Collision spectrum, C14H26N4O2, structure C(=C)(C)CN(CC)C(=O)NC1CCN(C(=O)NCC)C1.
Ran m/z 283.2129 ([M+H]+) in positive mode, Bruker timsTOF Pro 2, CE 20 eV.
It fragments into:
100.1124 ... 82 "C6H14N+", 113.0714 ... 42 "C5H9N2O+", 126.0920 ... 29 "C7H12NO+", 184.1089 ... 85 "C8H14N3O2+", 212.1763 ... 41 "C11H22N3O+", 238.1557 ... 100 "C12H20N3O2+", 283.2135 ... 65 "C14H27N4O2+"
Collision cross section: 166.9
